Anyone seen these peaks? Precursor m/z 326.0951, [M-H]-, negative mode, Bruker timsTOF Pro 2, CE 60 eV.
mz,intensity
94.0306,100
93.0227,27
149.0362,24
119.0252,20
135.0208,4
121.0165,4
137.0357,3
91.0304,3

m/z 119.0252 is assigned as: C6H3N2O-
What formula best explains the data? C17H14FN3O3
Functional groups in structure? amide, phenol, benzene ring, pyridine, aryl fluoride
Structure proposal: O=C(NCCc1coc(-c2ccc(F)cc2)n1)c1ccc(O)nc1
